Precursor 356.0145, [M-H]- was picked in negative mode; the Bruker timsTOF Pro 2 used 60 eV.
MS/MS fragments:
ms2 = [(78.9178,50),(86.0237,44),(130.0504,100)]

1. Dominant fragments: 130.0504 C5H8NO3-, 86.0237 C3H4NO2-, 78.9178 Br-
2. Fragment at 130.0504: C5H8NO3-
3. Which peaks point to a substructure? 78.9178 = bromide
4. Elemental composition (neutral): C14H16BrNO5
5. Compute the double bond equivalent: 7
6. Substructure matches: carboxylic acid, amide, benzene ring, aryl bromide
7. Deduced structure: O=C(O)CC(NC(=O)C1COCCO1)c1ccc(Br)cc1
